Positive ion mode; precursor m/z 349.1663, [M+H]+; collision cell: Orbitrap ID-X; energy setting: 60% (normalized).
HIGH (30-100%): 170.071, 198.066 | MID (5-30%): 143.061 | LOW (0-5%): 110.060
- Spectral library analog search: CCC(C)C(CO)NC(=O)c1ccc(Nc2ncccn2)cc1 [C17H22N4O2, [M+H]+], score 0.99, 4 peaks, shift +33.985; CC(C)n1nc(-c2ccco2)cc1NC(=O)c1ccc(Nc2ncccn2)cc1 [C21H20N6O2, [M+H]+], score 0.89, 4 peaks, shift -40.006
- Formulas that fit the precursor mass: C20H20N4O2 (+1.1 ppm), C13H26F2O8 (-1.6 ppm), C15H20F4N4O (+4.9 ppm); 34 CHNOPSFCl formulas within 5 ppm
- Neutral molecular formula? C20H20N4O2
- Which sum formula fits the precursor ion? C20H21N4O2+
- Assigned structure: CC(NC(=O)c1ccc(Nc2ncccn2)cc1)C(O)c1ccccc1
